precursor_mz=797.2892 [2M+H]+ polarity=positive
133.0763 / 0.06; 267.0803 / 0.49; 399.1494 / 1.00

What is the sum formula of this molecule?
C20H22N4O3S
Assign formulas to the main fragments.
133.0763 C8H9N2+
Detected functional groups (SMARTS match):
amide, aniline nitrogen, sulfonamide, benzene ring, imidazole
Inferred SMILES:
Cc1nc2ccccc2n1CCNC(=O)c1ccc(N2CCCS2(=O)=O)cc1
Instrument:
Bruker timsTOF Pro 2
Collision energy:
stepped 20/40/60 eV
CCS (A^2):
259.1
